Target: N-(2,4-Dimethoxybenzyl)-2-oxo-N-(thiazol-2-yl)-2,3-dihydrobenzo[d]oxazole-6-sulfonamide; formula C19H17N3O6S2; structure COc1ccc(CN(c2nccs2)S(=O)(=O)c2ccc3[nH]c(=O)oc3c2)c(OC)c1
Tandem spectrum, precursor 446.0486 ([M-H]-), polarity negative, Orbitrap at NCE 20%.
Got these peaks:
strong (>30%): 196.9781 446.0487
medium (5-30%): 133.0165 149.0112
weak (<5%): 79.9569
